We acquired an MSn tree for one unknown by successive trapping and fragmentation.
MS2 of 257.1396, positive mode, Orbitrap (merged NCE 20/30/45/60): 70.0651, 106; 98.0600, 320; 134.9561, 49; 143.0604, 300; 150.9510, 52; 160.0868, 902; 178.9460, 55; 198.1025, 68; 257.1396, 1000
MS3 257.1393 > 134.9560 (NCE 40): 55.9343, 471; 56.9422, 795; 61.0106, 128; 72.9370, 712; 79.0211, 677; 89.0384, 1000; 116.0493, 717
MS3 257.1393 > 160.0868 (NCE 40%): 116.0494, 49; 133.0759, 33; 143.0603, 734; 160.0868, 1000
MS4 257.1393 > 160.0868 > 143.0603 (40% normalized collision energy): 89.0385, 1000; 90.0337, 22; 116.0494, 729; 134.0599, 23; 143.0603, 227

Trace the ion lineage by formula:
C14H17N4O+ -(C5H7NO)-> C9H10N3+ -(H3N)-> C9H7N2+
How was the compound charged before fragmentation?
[M+H]+
What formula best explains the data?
C14H16N4O
Structure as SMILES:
Cc1ccc2ncnc(NC3CC(=O)N(C)C3)c2c1
